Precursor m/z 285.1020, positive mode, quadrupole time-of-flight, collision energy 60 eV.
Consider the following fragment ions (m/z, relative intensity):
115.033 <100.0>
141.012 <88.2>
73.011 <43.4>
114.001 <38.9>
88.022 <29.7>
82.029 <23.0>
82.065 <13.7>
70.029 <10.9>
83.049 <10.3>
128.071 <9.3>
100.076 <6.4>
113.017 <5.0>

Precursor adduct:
[M+H]+
Which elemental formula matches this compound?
C11H16N4O3S
SMILES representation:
O1C(CNC(=O)Nc2nc(C)cs2)CCC1C(N)=O
Can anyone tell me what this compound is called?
5-({[(4-methyl-1,3-thiazol-2-yl)carbamoyl]amino}methyl)oxolane-2-carboxamide
